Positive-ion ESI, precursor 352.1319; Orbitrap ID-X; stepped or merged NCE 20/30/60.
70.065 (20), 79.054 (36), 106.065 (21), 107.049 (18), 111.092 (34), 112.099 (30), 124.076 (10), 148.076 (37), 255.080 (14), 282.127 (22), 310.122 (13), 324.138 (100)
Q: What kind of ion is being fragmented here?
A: [M+H]+
Q: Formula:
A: C16H21N3O4S
Q: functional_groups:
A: amide; lactam; sulfonamide; benzene ring; piperazine
Q: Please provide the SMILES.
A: CC(=O)Nc1cc(S(=O)(=O)N2CCN(C3CC3)C(=O)C2)ccc1C
